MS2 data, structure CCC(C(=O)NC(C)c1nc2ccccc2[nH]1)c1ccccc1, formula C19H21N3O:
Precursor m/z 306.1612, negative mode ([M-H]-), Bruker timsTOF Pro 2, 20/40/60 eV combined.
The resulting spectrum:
160.0883/1000(C9H10N3-) 306.1621/585(C19H20N3O-) 143.0619/364(C9H7N2-) 117.0461/205(C7H5N2-)
Collision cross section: 181.9
